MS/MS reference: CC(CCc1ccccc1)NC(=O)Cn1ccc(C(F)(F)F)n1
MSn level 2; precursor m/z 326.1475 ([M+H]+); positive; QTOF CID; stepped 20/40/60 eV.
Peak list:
	91.0545  100
	194.0541  29
	149.0324  22
	177.0276  21
	326.1478  8
	95.0857  5
	133.1016  4
	81.0697  4
CCS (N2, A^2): 170.5
